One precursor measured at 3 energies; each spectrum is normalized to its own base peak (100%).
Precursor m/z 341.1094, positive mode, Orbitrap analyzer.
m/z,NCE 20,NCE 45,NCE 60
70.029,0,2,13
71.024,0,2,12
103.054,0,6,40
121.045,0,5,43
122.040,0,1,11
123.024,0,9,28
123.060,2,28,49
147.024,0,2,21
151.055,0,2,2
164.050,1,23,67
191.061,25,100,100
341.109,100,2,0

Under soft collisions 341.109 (C19H15F2N2O2+) leads; under hard collisions 191.061 (C10H8FN2O+) leads.
Which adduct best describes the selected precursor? [M+H]+. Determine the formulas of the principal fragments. 191.061 C10H8FN2O+, 123.060 C8H8F+, 123.024 C7H4FO+, 121.045 C8H6F+, 103.054 C8H7+. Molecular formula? C19H14F2N2O2. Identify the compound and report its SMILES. CC(C(=O)c1ccc(F)cc1)n1cnc(-c2ccc(F)cc2)cc1=O.
